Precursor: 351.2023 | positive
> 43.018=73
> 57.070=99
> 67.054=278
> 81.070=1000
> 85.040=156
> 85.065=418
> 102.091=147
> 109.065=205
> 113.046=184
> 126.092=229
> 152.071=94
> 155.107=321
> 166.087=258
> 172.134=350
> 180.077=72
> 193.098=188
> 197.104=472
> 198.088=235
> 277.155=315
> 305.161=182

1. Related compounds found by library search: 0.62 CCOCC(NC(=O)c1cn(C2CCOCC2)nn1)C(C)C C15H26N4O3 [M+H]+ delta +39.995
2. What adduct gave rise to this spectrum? [M+H]+
3. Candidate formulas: C17H26N4O4 (-1.1 ppm), C11H27N8O3P (+1.9 ppm), C12H26F4N4O3 (+2.6 ppm), C16H30O8 (+2.7 ppm), C10H23FN10O3 (+3.3 ppm); 18 CHNOPSFCl formulas within 5 ppm
4. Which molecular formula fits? C17H26N4O4
5. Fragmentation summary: 197.104 C8H13N4O2+; 172.134 C9H18NO2+; 166.087 C9H12NO2+; 155.107 C9H15O2+; 126.092 C7H12NO+; 85.065 C5H9O+; 81.070 C6H9+; 67.054 C5H7+
6. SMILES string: CCOC(=O)C1CCC(NC(=O)c2cn(C3CCOCC3)nn2)CC1
7. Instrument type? Orbitrap ID-X
8. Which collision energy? NCE 30
